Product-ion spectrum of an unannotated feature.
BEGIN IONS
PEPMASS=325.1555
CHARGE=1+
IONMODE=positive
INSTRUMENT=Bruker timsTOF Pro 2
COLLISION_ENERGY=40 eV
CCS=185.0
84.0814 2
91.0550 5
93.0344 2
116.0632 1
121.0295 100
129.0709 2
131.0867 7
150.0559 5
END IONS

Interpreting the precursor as [M+H]+ gives M = 325.1555 - 1.0073, i.e. 324.1482 Da.
Mass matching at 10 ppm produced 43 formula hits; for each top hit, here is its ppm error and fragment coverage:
C12H20N8OS +0.4 ppm, 100%
C16H21FN2O4 -1.0 ppm, 100%
C19H20N2O3 +2.6 ppm, 100%
C14H21ClN6O +5.2 ppm, 100%
C13H21N6O2P +5.7 ppm, 100%
Result: C19H20N2O3 (+2.6 ppm, RDBE 11). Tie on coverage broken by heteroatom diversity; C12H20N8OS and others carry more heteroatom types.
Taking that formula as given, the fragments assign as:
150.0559 C8H8NO2+, loss of C11H13NO
131.0867 C10H11+, loss of C9H10N2O3
121.0295 C7H5O2+, loss of C12H16N2O
91.0550 C7H7+, loss of C12H14N2O3; benzyl/tropylium
The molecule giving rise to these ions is NC(=O)COc1ccccc1C(=O)NC1CC(c2ccccc2)C1 (C19H20N2O3).
